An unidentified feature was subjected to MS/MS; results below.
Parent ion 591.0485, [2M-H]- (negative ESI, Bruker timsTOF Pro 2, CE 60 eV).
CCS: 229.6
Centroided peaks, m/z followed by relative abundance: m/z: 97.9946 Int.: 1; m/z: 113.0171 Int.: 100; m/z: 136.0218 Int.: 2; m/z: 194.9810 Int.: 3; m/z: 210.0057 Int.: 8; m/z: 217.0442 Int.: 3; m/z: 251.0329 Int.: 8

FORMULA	C12H12N2O3S2
SMILES	CC(C(=O)NCc1nc(C(=O)O)cs1)c1cccs1
